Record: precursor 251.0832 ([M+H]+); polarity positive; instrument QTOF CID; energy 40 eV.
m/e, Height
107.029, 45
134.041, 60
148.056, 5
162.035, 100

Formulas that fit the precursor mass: C12H11FN2O3 (+2.2 ppm), C9H12F2N2O4 (-2.4 ppm), C10H8F2N6 (-7.7 ppm); 24 CHNOPSFCl formulas within 10 ppm. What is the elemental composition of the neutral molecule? C12H11FN2O3. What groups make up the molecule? carboxylic acid; amide; benzene ring; indole; aryl fluoride. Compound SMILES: O=C(O)CCNC(=O)c1cc2c(F)cccc2[nH]1. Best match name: 3-[(4-fluoro-1H-indol-2-yl)formamido]propanoic acid.
